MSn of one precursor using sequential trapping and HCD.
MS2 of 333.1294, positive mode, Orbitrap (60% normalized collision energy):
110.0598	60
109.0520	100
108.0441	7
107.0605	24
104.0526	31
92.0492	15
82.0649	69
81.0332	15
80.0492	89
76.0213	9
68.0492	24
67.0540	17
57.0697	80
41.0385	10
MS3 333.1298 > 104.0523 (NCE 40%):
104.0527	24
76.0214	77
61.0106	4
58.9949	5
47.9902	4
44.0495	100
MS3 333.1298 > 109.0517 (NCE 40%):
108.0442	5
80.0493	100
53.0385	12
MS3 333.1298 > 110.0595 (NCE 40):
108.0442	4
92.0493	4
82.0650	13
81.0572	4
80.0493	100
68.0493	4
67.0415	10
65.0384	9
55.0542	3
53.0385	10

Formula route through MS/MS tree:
C14H25N2O3S2+ -(C10H15NO3S)-> C4H10NS+
C14H25N2O3S2+ -(C8H18NO2S2)-> C6H7NO+
C14H25N2O3S2+ -(C8H17NO2S2)-> C6H8NO+
1. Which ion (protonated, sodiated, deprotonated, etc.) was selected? [M+H]+
2. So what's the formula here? C14H24N2O3S2
3. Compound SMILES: C(C)(C)CS(=O)(=O)NCC(c1ccoc1)N1CCSCC1
